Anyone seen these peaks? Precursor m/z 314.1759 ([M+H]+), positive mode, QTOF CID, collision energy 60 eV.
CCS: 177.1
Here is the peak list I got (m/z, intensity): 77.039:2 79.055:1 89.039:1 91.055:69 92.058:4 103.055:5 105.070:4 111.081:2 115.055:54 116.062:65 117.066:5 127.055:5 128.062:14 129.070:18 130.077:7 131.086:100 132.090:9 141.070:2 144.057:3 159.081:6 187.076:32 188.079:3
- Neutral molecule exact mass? 313.1678
- Composition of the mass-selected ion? C19H24NO3+
- Which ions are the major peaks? 187.076 C12H11O2+, 131.086 C10H11+, 116.062 C9H8+, 115.055 C9H7+, 91.055 C7H7+
- How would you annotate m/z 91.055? C7H7+
- Proposed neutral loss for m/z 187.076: C7H13NO
- Structurally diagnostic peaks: 77.039 = phenyl
- Which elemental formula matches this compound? C19H23NO3
- Anyone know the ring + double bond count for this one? 9
- Please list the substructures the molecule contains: amide; benzene ring; furan
- Which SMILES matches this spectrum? Cc1ccc(C)c2c(C)c(C(=O)NC3(C4CCOC4)CC3)oc12
